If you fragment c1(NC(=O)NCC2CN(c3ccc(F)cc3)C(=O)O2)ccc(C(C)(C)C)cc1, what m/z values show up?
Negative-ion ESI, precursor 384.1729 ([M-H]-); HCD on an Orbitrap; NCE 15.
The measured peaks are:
41.9980 | 25;
110.0407 | 15;
148.1125 | 6;
191.0618 | 12;
209.0724 | 22;
229.1342 | 13;
300.0907 | 5;
340.1830 | 100
